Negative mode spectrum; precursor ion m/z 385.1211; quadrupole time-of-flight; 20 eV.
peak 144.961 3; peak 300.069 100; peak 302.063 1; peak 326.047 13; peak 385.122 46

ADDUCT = [M-H]-
FORMULA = C17H24Cl2N4O2
SMILES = CC(C)NC(=O)NCCN1CCC(NC(=O)c2cc(Cl)cc(Cl)c2)C1
